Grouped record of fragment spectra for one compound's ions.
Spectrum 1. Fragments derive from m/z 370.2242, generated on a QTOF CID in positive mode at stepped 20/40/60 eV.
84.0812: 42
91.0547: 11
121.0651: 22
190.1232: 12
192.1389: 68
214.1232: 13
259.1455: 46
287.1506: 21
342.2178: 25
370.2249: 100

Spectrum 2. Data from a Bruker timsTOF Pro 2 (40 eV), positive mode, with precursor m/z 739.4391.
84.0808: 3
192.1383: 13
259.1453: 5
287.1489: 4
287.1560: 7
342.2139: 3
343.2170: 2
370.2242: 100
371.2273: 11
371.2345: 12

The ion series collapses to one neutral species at 369.2169 from 370.2242 as [M+H]+, 369.2159 from 739.4391 as [2M+H]+.
Question: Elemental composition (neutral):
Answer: C20H27N5O2
Question: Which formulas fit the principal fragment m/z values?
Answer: from the [M+H]+ precursor, 287.1506 C15H19N4O2+; 192.1389 C12H18NO+; 190.1232 C12H16NO+; 121.0651 C8H9O+; 84.0812 C5H10N+
Question: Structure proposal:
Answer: COc1ccccc1CC1CCCN1C(=O)c1cn(C2CCNCC2)nn1
